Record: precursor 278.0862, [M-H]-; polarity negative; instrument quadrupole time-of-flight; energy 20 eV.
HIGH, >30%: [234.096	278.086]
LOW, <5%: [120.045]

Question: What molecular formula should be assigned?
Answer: C14H17NO3S
Question: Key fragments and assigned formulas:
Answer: 234.096 C13H16NOS-
Question: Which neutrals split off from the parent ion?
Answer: CO2 (carbon dioxide) to 234.096
Question: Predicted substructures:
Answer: carboxylic acid, amide, thioether, benzene ring
Question: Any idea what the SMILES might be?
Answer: CC1(CNC(=O)c2cccc(C(=O)O)c2)CCCS1
